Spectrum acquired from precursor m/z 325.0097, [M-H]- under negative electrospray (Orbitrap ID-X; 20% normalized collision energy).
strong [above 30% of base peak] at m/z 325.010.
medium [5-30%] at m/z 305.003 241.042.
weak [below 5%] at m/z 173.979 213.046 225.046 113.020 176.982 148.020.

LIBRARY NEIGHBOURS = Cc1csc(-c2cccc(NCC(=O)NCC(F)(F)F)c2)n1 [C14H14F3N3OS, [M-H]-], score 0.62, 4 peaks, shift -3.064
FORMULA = C13H8F2N2O4S
NEUTRAL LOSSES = FH (hydrogen fluoride) to 305.003
SMILES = c1(-c2ccoc2)cc(NS(=O)(=O)c2ccc(F)cc2F)on1
NAME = 2,4-DIFLUORO-N-[3-(FURAN-3-YL)-1,2-OXAZOL-5-YL]BENZENE-1-SULFONAMIDE
